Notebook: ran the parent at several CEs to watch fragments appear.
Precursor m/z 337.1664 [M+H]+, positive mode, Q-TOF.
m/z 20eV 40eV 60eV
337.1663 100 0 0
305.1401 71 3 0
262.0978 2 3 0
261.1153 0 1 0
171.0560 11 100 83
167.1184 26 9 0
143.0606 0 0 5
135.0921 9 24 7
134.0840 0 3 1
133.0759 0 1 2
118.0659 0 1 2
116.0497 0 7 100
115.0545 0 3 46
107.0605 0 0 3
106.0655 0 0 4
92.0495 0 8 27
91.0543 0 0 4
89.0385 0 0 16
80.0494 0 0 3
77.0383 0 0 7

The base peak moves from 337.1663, C19H21N4O2+, at the lowest energy to 116.0497, C8H6N+, at the highest.
1. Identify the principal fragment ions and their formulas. 305.1401 C18H17N4O+; 171.0560 C10H7N2O+; 167.1184 C9H15N2O+; 135.0921 C8H11N2+; 116.0497 C8H6N+; 92.0495 C6H6N+
2. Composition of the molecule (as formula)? C19H20N4O2
3. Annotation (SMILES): COCCN(Cc1ccccn1)C(=O)c1cc(-c2ccccc2)[nH]n1
